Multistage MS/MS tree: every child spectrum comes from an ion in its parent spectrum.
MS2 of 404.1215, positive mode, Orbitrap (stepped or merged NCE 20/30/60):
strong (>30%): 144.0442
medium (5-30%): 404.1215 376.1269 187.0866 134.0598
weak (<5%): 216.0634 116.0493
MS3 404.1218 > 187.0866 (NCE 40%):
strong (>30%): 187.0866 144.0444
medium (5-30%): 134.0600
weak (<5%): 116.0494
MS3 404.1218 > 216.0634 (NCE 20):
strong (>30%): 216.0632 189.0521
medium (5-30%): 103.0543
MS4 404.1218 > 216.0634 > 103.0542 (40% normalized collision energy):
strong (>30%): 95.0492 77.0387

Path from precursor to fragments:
C20H17F3N3O3+ -(C9H6F3NO2)-> C11H11N2O+
C20H17F3N3O3+ -(C10H8N2O2)-> C10H9F3NO+
Selected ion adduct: [M+H]+
Write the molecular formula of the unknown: C20H16F3N3O3
Can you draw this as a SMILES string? O=C1NCCN(C(=O)c2ccc3cc[nH]c3c2)C1c1ccc(OC(F)(F)F)cc1
